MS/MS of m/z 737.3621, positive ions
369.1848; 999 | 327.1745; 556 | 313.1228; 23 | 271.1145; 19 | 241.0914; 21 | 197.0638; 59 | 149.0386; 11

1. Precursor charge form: [2M+H]+
2. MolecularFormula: C18H28N2O4S
3. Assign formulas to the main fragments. 197.0638 C10H13O2S+
4. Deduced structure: CCOc1ccc(C(C)(C)C)cc1S(=O)(=O)N1CCN(C(C)=O)CC1
5. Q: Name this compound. 1-[4-(5-tert-butyl-2-ethoxybenzenesulfonyl)piperazin-1-yl]ethan-1-one
6. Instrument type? Bruker timsTOF Pro 2
7. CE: 40 eV
8. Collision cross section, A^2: 270.3
